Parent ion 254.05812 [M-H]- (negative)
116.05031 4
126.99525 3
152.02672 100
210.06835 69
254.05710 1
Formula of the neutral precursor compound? C12H14ClNO3. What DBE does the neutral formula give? 6. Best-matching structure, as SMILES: O=C(O)C(c1ccc(Cl)cc1)N1CCOCC1. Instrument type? Orbitrap ID-X, MSn scans merged into one pseudo-MS2. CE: stepped or merged NCE 15/20/40/60.
